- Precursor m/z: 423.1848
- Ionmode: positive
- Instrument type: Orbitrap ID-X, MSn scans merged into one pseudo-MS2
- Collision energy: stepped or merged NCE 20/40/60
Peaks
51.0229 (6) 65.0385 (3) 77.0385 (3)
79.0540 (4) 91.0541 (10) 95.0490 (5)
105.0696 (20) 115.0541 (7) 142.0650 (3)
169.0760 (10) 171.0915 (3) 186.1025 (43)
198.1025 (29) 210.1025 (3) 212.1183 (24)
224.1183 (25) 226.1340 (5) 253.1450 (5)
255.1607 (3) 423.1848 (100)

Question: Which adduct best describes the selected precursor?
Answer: [M+H]+
Question: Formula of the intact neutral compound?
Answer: C23H26N4O2S
Question: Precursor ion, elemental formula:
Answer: C23H27N4O2S+
Question: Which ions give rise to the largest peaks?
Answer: 224.1183 C14H14N3+, 212.1183 C13H14N3+, 198.1025 C12H12N3+, 186.1025 C11H12N3+, 169.0760 C11H9N2+, 105.0696 C8H9+, 91.0541 C7H7+, 51.0229 C4H3+
Question: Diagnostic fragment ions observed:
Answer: 91.0541 = benzyl/tropylium; 77.0385 = phenyl
Question: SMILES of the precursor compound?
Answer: Cc1ccccc1-c1ccc(N2CCN(S(=O)(=O)CCc3ccccc3)CC2)nn1
